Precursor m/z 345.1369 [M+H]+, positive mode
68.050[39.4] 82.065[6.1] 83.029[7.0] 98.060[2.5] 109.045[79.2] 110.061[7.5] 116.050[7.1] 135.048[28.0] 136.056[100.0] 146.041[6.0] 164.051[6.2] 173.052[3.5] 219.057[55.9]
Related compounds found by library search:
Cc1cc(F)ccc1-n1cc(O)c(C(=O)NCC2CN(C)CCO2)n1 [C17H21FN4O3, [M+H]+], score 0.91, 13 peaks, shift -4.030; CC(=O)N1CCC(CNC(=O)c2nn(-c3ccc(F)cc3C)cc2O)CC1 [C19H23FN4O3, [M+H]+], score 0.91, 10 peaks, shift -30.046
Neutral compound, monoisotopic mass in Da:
344.1285
Determine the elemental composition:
C17H17FN4O3
What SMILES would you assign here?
Cc1cc(F)ccc1-n1cc(O)c(C(=O)NCc2c(C)noc2C)n1
Best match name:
N-[(3,5-dimethyl-1,2-oxazol-4-yl)methyl]-1-(4-fluoro-2-methylphenyl)-4-hydroxy-1H-pyrazole-3-carboxamide
Instrument:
Bruker timsTOF Pro 2
Energy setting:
60 eV
Collision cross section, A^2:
189.4
